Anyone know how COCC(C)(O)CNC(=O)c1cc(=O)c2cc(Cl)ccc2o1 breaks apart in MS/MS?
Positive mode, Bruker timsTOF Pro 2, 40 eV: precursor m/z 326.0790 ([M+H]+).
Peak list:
85.0654;0.30 "C5H9O+"
123.0000;0.94
125.0159;0.16 "C7H6Cl+"
150.9948;0.31 "C8H4ClO+"
154.9902;0.26
165.0106;0.23 "C9H6ClO+"
178.9904;0.28 "C9H4ClO2+"
179.9975;0.15 "C9H5ClO2+"
181.0055;1.00 "C9H6ClO2+"
193.0055;0.19
206.9849;0.27 "C10H4ClO3+"
208.0168;0.13 "C10H7ClNO2+"
233.0379;0.14
236.0115;0.31 "C11H7ClNO3+"
248.0472;0.10 "C13H11ClNO2+"
276.0431;0.21 "C14H11ClNO3+"
CCS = 176.3
